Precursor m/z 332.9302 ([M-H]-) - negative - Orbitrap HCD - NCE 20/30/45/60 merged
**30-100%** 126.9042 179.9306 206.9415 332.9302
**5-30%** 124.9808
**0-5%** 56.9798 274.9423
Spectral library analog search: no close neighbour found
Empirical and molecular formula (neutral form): C8H7IN4OS
Ion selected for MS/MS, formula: C8H6IN4OS-
What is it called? 4-iodo-1-methyl-N-(1,3-thiazol-2-yl)-1H-pyrazole-5-carboxamide
Elucidated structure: Cn1ncc(I)c1C(=O)Nc1nccs1
